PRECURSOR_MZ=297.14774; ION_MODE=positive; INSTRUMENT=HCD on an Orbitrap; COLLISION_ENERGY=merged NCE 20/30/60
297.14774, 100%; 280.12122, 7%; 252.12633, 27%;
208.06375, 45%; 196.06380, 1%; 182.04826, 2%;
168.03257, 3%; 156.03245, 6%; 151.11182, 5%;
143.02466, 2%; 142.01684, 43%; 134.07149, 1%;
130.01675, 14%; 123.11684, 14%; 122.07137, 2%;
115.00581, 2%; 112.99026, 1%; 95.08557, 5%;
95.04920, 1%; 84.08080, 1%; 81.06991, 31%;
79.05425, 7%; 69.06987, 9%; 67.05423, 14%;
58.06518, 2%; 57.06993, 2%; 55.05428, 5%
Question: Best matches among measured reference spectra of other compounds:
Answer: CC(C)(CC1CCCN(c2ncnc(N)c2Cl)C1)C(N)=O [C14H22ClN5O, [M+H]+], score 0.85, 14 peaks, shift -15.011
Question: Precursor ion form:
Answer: [M+H]+
Question: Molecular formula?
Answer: C14H21ClN4O
Question: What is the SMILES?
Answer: CC(C)(CC1CCCN(c2ncncc2Cl)C1)C(N)=O
Question: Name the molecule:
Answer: 3-[1-(5-chloropyrimidin-4-yl)piperidin-3-yl]-2,2-dimethylpropanamide
